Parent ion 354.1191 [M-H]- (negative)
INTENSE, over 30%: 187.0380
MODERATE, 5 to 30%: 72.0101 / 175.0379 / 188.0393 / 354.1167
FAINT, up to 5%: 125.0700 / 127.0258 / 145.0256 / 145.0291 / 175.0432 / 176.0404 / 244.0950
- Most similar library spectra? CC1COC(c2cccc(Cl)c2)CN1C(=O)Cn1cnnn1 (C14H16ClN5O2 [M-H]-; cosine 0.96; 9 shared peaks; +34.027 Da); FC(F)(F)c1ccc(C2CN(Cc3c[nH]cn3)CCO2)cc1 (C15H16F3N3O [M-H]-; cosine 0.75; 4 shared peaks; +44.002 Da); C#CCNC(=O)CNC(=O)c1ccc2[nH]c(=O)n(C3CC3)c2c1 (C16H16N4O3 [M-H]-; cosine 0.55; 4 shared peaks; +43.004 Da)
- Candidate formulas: C15H16F3N5O2 (+2.2 ppm), C14H21ClF3N3O2 (-3.0 ppm), C9H18F5N5O4 (-4.3 ppm), C20H21NO3S (+6.1 ppm), C18H23F2NS2 (+6.7 ppm); 74 CHNOPSFCl formulas within 10 ppm
- Formula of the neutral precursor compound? C15H16F3N5O2
- Predicted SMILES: CC1COC(c2cccc(C(F)(F)F)c2)CN1C(=O)Cn1cnnn1
- Which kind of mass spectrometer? Bruker timsTOF Pro 2
- Energy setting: 20 eV
- Collision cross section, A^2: 185.5
